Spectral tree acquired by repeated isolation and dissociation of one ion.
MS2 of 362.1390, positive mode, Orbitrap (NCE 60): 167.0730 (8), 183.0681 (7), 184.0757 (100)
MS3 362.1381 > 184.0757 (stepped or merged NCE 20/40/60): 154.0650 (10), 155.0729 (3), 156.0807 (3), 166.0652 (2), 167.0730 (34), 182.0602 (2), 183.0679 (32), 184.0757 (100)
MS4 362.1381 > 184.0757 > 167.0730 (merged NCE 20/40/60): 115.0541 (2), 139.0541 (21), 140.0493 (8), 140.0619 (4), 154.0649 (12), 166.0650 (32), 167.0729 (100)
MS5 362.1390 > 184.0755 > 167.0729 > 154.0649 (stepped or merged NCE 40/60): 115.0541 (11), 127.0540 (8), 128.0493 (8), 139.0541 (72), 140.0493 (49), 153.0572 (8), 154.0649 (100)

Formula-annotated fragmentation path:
C22H20NO4+ -(C10H10O3)-> C12H10NO+ -(HO)-> C12H9N+ -(CH)-> C11H8N+
1. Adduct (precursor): [M+H]+
2. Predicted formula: C22H19NO4
3. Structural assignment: c1ccc(C(c2ccc(OC(C)=O)cc2)c2ccc(OC(C)=O)cc2)nc1
4. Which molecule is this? bisacodyl
